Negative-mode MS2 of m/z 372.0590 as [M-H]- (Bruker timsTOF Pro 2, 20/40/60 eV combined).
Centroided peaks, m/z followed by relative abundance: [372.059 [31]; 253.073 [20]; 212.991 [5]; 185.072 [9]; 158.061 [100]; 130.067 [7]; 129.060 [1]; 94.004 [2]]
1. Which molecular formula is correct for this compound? C16H15N5O2S2
2. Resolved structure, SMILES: CCSc1nnc(NC(=O)c2nn(-c3cccc(C)c3)ccc2=O)s1
